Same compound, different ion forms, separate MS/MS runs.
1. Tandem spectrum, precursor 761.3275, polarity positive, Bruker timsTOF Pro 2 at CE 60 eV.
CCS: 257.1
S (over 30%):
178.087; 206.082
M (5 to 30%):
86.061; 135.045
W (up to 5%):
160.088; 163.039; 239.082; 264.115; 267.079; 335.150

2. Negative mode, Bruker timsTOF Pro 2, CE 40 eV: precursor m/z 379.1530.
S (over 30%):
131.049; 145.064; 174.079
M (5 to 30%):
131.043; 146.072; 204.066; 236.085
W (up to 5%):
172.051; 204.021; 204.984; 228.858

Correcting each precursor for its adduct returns 380.1601 from 761.3275 as [2M+H]+, 380.1603 from 379.1530 as [M-H]-.
Formula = C19H20N6O3
Fragments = from the [2M+H]+ precursor, 206.082 C11H12NO3+; 178.087 C10H12NO2+; 135.045 C8H7O2+; 86.061 C4H8NO+
Smiles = Cc1nnnn1-c1cccc(NC(=O)c2ccccc2OCC(=O)N(C)C)c1
